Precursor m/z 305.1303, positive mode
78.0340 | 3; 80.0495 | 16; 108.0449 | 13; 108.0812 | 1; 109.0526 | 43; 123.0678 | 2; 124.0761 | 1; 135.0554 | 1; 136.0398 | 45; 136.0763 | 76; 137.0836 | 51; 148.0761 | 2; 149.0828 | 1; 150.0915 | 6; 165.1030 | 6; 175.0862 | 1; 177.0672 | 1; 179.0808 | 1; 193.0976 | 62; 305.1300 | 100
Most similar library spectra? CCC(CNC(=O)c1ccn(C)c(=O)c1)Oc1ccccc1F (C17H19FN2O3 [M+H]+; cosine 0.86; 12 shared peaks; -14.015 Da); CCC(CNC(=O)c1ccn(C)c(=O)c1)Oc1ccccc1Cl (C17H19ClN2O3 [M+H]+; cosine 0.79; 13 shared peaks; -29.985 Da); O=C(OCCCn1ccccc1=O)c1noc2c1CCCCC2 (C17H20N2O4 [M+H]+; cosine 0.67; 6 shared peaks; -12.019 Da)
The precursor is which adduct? [M+H]+
Proposed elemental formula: C16H17FN2O3
Sum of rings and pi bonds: 9
Groups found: amide; benzene ring; pyridine; aryl fluoride
Proposed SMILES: CC(CNC(=O)c1ccn(C)c(=O)c1)Oc1ccccc1F
Which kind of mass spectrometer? Bruker timsTOF Pro 2
Which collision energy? 20/40/60 eV combined
Collision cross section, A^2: 172.4
